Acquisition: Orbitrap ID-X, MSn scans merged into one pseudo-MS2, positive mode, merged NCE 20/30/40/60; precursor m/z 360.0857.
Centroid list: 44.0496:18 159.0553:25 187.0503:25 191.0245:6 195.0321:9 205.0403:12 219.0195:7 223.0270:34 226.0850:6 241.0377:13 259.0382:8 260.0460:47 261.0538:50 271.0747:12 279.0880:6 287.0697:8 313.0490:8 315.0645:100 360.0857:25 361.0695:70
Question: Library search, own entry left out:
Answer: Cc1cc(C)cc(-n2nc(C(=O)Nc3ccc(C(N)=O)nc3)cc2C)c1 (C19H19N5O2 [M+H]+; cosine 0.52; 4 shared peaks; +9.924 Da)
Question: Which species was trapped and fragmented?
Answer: [M+H]+
Question: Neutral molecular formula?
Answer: C16H14ClN5O3
Question: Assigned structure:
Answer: c1cc(Cl)c(N2CCNC2=O)cc1C(=O)Nc1ccc(C(N)=O)nc1
